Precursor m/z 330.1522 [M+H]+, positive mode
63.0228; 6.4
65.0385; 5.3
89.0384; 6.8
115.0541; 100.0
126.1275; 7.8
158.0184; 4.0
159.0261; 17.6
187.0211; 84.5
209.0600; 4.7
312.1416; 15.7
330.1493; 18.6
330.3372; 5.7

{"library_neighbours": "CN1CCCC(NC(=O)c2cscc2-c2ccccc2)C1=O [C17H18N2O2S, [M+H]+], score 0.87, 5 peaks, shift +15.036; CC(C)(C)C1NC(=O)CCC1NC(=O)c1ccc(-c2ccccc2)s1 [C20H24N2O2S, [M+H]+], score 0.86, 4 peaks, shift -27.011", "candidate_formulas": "C19H23NO2S (-0.1 ppm), C9H21F2N7O2S (+1.1 ppm), C16H24FNO3S (-3.6 ppm), C13H26Cl2FN3O (+3.7 ppm); 21 CHNOPSFCl formulas within 5 ppm", "formula": "C19H23NO2S", "neutral_losses": "H2O (water) to 312.1416", "smiles": "O=C(NCC(O)C1CCCCC1)c1ccc(-c2ccsc2)cc1", "name": "N-(2-cyclohexyl-2-hydroxyethyl)-4-(thiophen-3-yl)benzamide", "instrument": "Orbitrap ID-X, MSn scans merged into one pseudo-MS2", "collision_energy": "NCE 20/30/40/60 merged"}
